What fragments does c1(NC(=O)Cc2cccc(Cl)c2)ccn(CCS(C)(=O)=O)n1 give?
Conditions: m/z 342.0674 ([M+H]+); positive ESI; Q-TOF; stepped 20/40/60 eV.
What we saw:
342.068	92
324.057	30
190.065	23
125.016	100
107.017	14
84.056	20
83.048	35
